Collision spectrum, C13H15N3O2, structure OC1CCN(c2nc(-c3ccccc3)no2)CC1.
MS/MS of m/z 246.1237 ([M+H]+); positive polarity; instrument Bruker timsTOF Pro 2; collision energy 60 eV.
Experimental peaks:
over 30%: 68.0501 [C4H6N+]	77.0392 [C6H5+]	82.0649 [C5H8N+]	84.0807 [C5H10N+]	104.0491
5 to 30%: 65.0387 [C5H5+]	67.0432 [C4H5N+]	67.0557 [C5H7+]	69.0099 [C2HN2O+]	69.0587 [C4H7N+]	82.0293	100.0399
up to 5%: 81.0588 [C5H7N+]	84.0452 [C4H6NO+]
